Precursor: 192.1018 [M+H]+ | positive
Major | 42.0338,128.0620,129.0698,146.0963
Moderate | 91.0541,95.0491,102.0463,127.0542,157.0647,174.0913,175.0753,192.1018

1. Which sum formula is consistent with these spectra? C11H13NO2
2. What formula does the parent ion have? C11H14NO2+
3. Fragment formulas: 174.0913 C11H12NO+; 157.0647 C11H9O+; 146.0963 C10H12N+; 129.0698 C10H9+; 128.0620 C10H8+; 102.0463 C8H6+; 91.0541 C7H7+; 42.0338 C2H4N+
4. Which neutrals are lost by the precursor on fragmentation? H2O (water) to 174.0913; CH2O2 (formic acid (or H2O + CO)) to 146.0963
5. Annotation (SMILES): NC1(C(=O)O)CC(c2ccccc2)C1
6. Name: 1-amino-3-phenylcyclobutane-1-carboxylic acid
7. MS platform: Orbitrap ID-X, MSn scans merged into one pseudo-MS2
8. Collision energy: merged NCE 15/20/40/60
